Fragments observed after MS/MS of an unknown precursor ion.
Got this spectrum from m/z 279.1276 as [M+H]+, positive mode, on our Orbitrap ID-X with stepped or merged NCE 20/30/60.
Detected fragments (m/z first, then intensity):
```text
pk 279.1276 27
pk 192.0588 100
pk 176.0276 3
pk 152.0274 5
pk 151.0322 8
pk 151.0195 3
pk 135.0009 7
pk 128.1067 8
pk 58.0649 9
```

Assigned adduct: [M+H]+. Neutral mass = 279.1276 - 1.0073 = 278.1203 Da.
Formula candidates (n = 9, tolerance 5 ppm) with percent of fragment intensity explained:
C7H17F3N4O4 +0.5 ppm, 83%
C13H18N4OS +0.7 ppm, 100%
C12H20ClFN2O2 +2.1 ppm, 23%
C11H20FN2O3P +2.8 ppm, 12%
C10H16F2N4O3 +4.6 ppm, 90%
The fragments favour C13H18N4OS (+0.7 ppm; RDBE 7).
Given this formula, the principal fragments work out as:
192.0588 C9H10N3S+, loss of morpholine (C4H9NO)
152.0274 C6H6N3S+, loss of C7H13NO
135.0009 C6H3N2S+, loss of C7H16N2O
128.1067 C7H14NO+, loss of C6H5N3S
58.0649 C3H8N+, loss of C10H11N3OS
Substructures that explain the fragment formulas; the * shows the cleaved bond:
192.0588 *CC(C)Nc1ncnc2sccc12
152.0274 *Nc1ncnc2sccc12
135.0009 *c1ncnc2sccc12
128.1067 *C(C)CN1CCOCC1
Output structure CC(CN1CCOCC1)Nc1ncnc2sccc12, formula C13H18N4OS.
